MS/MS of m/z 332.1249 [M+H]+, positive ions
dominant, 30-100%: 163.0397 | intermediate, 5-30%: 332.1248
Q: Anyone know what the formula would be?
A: C16H17N3O5
Q: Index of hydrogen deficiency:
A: 10
Q: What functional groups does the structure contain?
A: amide, benzene ring, pyrazole
Q: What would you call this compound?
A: N-[(3S,4S)-4-(1H-pyrazol-4-yloxy)oxolan-3-yl]-2,3-dihydro-1,4-benzodioxine-5-carboxamide
Q: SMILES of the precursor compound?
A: O=C(NC1COCC1Oc1cn[nH]c1)c1cccc2c1OCCO2
Q: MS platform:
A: Bruker timsTOF Pro 2
Q: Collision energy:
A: 20 eV
Q: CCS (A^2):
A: 169.2
